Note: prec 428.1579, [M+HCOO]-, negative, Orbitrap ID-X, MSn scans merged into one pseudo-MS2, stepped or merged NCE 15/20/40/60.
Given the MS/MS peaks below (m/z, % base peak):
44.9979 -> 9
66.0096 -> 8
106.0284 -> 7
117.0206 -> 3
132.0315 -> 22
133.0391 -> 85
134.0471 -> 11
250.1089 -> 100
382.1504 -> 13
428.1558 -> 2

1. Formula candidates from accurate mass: C19H21N5O4 (+0.9 ppm), C17H29ClF2NO2P (+1.2 ppm), C14H24F3N5O2S (-1.5 ppm); 42 CHNOPSFCl formulas within 5 ppm
2. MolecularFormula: C19H21N5O4
3. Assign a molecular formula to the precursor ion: C20H22N5O6-
4. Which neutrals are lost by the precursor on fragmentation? CH2O2 (formic acid from the adduct) to 382.1504
5. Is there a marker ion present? 134.0471 = deprotonated adenine
6. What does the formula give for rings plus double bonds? 12
7. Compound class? Nucleosides, nucleotides, and analogues / Purine nucleosides
8. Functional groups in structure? alcohol, benzene ring, imidazole, pyrimidine
9. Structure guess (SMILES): OCC1OC(n2cnc3c(NC4CCc5ccccc54)ncnc32)C(O)C1O
